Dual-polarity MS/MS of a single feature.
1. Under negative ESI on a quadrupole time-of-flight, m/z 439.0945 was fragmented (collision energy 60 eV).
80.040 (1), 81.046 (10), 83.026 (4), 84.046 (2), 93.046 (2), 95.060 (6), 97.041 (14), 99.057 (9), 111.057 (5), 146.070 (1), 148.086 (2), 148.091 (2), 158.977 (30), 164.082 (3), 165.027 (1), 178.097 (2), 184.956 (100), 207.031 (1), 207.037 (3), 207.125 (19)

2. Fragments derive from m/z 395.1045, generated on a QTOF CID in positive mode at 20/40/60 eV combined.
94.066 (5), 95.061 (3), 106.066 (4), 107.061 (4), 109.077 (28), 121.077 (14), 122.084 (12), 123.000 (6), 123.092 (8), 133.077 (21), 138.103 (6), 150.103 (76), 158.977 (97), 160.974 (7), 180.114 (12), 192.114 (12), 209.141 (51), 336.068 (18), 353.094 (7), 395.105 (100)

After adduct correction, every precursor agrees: 394.0963 from 439.0945 as [M+HCOO]-; 394.0972 from 395.1045 as [M+H]+.
FORMULA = C18H20Cl2N4O2
FRAGMENTS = from the [M+H]+ precursor, 209.141 C10H17N4O+; 158.977 C7H5Cl2+; 150.103 C8H12N3+; 133.077 C8H9N2+; 109.077 C6H9N2+
SMILES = c1cnn(C)c1C1CN(C(=O)Cc2cc(Cl)ccc2Cl)CC1NC(C)=O
